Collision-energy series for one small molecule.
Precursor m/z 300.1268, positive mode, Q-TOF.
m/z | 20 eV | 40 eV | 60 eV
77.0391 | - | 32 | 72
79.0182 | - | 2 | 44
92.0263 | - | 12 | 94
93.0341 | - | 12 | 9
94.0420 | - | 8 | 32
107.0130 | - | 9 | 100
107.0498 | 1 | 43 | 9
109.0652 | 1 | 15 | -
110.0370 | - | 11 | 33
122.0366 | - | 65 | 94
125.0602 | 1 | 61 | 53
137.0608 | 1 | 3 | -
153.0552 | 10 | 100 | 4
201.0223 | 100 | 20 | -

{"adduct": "[M+H]+", "fragments": "201.0223 C8H9O4S+; 125.0602 C7H9O2+; 122.0366 C7H6O2+; 109.0652 C7H9O+; 107.0498 C7H7O+; 94.0420 C6H6O+; 93.0341 C6H5O+; 92.0263 C6H4O+", "formula": "C14H21NO4S", "smiles": "c1cc(S(=O)(=O)NC2CCCCC2)c(OC)cc1OC"}
